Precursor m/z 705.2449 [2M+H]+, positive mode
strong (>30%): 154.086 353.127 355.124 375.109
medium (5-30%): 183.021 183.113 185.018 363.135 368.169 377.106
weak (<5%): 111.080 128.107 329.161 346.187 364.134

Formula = C17H21ClN2O4
Fragments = 353.127 C17H22ClN2O4+, 183.113 C9H15N2O2+, 183.021 C9H8ClO2+, 154.086 C8H12NO2+
Rdbe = 8
Smiles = O=C(NCc1cc(Cl)c2c(c1)OCCO2)N1CCC2(CCOC2)C1
Instrument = Bruker timsTOF Pro 2
Collision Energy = 20/40/60 eV combined
Ccs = 255.7
